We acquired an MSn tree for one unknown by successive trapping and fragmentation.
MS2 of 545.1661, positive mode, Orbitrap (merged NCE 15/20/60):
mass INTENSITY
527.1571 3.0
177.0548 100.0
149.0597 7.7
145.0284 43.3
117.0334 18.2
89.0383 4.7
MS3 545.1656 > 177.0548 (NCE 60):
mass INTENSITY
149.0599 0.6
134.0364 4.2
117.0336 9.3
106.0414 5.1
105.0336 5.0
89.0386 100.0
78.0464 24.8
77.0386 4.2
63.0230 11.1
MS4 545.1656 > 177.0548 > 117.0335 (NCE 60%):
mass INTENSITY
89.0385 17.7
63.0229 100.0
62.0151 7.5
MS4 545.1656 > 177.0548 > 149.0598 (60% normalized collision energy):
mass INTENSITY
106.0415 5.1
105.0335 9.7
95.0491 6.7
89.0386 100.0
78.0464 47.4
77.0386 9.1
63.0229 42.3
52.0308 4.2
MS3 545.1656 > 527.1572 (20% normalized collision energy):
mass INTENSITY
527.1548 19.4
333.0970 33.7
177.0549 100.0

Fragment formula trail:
C27H29O12+ -(C17H20O9)-> C10H9O3+ -(C2H4O2)-> C8H5O+
C27H29O12+ -(C17H20O9)-> C10H9O3+ -(CO)-> C9H9O2+
C27H29O12+ -(H2O)-> C27H27O11+
Precursor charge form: [M+H]+. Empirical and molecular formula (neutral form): C27H28O12. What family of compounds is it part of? Organic oxygen compounds > Organooxygen compounds > Alcohols and polyols. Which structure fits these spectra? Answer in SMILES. COc1cc(C=CC(=O)OC2CC(O)(C(=O)O)CC(O)C2OC(=O)C=Cc2ccc(O)c(OC)c2)ccc1O. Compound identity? 4,5-Diferuloylquinic acid.
